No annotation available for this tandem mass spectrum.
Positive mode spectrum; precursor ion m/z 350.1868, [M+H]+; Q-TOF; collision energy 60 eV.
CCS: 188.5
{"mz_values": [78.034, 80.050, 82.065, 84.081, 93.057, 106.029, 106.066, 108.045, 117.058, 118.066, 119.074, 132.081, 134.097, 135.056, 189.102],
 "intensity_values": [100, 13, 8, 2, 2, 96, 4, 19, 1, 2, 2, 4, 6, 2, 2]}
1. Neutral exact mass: 349.1790
2. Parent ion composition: C21H24N3O2+
3. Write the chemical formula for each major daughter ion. 134.097 C9H12N+; 132.081 C9H10N+; 108.045 C6H6NO+; 106.066 C7H8N+; 106.029 C6H4NO+; 82.065 C5H8N+; 80.050 C5H6N+; 78.034 C5H4N+
4. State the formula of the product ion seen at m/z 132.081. C9H10N+
5. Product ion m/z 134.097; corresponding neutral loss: C12H12N2O2
6. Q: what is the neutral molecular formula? C21H23N3O2
7. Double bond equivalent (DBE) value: 12
8. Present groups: amide; benzene ring; pyridine; piperidine
9. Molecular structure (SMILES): C1CC(C(=O)N2c3ccccc3CC2C)CCN1C(=O)c1cccnc1
